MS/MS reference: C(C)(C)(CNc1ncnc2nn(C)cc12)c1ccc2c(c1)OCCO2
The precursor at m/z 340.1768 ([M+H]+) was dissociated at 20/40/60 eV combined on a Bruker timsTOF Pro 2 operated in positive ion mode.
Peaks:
m/z:
133.0518,149.0608,150.0781,163.0783,191.1081,340.1785
rel_int:
15,21,48,3,5,100
Ion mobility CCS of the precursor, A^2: 182.9
